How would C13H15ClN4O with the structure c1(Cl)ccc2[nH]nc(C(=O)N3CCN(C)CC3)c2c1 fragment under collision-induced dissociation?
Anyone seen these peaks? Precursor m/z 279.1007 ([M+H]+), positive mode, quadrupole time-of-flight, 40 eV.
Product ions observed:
- '101.108' '4' C5H13N2+
- '123.000' '4'
- '123.995' '13'
- '151.006' '7' C7H4ClN2+
- '178.017' '2' C8H5ClN3+
- '179.001' '100' C8H4ClN2O+
- '236.059' '10' C11H11ClN3O+
CCS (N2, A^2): 170.6
